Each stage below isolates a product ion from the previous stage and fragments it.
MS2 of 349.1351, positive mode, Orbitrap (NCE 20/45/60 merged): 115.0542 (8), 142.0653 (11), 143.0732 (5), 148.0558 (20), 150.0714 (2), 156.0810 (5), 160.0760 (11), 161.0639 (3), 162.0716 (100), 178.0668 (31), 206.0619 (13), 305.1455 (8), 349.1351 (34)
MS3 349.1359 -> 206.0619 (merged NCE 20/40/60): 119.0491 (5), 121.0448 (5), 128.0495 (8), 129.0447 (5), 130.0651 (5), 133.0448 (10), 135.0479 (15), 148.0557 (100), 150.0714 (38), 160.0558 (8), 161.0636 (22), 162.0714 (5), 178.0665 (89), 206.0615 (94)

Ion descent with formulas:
C21H18FN2O2+ -(C10H9N)-> C11H9FNO2+
Adduct	[M+H]+
Formula	C21H17FN2O2
Class	Indolyl carboxylic acids and derivatives
Smiles	Cc1c(Cc2ccc3ccccc3n2)c2cc(F)ccc2n1CC(=O)O
